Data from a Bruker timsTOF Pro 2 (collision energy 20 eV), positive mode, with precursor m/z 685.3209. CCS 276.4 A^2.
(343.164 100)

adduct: [2M+H]+
formula: C19H22N2O4
fragments: 343.164 C19H23N2O4+
